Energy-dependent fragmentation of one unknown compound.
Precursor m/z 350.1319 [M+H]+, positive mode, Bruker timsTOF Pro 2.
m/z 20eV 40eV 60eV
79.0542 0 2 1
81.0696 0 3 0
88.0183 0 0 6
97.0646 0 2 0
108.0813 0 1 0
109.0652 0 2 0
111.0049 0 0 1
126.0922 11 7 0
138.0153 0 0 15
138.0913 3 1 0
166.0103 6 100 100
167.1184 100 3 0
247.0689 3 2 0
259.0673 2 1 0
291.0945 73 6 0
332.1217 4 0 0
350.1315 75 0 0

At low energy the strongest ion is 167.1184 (C9H15N2O+), but at high energy 166.0103 (C8H2F2NO+) outgrows it.
FRAGMENTS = 291.0945 C15H13F2N2O2+, 167.1184 C9H15N2O+, 166.0103 C8H2F2NO+, 138.0153 C7H2F2N+, 126.0922 C7H12NO+
FORMULA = C17H17F2N3O3
SMILES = O=C(c1c(F)cc(C#N)cc1F)N1CC2COCCC2(C(=O)NC)C1
